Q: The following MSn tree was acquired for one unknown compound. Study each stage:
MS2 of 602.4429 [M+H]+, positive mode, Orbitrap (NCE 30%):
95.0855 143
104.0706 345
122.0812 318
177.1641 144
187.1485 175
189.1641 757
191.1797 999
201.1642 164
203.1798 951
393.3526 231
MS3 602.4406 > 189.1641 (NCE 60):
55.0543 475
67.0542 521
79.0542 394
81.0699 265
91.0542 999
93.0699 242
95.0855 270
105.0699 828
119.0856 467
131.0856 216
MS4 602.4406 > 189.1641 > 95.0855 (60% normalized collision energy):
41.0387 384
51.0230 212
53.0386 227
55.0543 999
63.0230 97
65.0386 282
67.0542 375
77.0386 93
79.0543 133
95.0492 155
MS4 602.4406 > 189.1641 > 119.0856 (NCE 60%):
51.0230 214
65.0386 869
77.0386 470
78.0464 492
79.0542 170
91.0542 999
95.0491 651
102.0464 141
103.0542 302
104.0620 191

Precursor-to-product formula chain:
C36H60NO6+ -(C22H39NO6)-> C14H21+ -(C7H10)-> C7H11+
C36H60NO6+ -(C22H39NO6)-> C14H21+ -(C5H10)-> C9H11+
Based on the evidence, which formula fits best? C36H59NO6. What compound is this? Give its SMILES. C=C(C)C1CCC2(C(=O)OCC(N)(CO)CO)CCC3(C)C(CCC4C5(C)CCC(OC(C)=O)C(C)(C)C5CCC43C)C12.
